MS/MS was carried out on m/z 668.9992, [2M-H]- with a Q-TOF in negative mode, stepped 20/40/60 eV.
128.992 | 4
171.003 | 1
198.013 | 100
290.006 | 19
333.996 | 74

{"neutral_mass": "335.0030", "formula": "C12H11ClFNO5S", "fragments": "333.996 C12H10ClFNO5S-; 290.006 C11H10ClFNO3S-; 198.013 C9H6ClFNO-; 128.992 C6H3ClF-", "groups": "carboxylic acid; amide; sulfone; benzene ring; aryl fluoride; aryl chloride", "smiles": "c1(F)cc(C(=O)N2CCS(=O)(=O)CC2C(=O)O)ccc1Cl"}
